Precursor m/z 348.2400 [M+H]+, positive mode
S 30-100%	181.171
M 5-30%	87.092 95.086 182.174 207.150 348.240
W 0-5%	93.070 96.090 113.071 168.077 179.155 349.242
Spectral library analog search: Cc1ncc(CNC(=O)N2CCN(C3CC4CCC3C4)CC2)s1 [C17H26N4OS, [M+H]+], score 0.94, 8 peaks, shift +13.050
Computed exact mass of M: 347.2321
Formula: C18H29N5O2
Loss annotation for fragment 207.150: C6H11N3O
Which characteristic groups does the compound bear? tertiary amine; urea; piperazine
Write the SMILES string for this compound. Cc1noc(CCCNC(=O)N2CCN(C3CC4CCC3C4)CC2)n1
Which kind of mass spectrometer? Bruker timsTOF Pro 2
Which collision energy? 20/40/60 eV combined
Collision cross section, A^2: 177.9
